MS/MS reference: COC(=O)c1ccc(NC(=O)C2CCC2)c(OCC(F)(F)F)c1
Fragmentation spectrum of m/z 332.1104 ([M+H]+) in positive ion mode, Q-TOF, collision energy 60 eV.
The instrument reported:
79.042 → 26 <C5H5N+>
80.050 → 44 <C5H6N+>
92.049 → 14
93.058 → 20
94.066 → 13
106.065 → 38 <C7H8N+>
107.037 → 43
107.073 → 49 <C7H9N+>
108.045 → 100
120.043 → 17
122.061 → 10
123.067 → 12
126.037 → 9
135.031 → 49
136.040 → 86 <C7H6NO2+>
144.045 → 27 <C9H6NO+>
145.052 → 28
152.034 → 10
190.049 → 17
218.043 → 29
CCS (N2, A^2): 173.1
